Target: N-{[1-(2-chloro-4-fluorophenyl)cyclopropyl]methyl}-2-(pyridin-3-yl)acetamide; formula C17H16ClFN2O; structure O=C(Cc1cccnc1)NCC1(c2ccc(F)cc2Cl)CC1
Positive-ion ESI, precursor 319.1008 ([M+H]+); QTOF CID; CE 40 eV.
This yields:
#m/z,相対強度,帰属
92.050,0.13,C6H6N+
93.057,0.65,C6H7N+
94.065,0.20,C6H8N+
120.045,1.00,C7H6NO+
137.071,0.18,C7H9N2O+
143.006,0.07,C7H5ClF+
148.068,0.13,C10H9F+
319.100,0.22,C17H17ClFN2O+
CCS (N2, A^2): 169.2
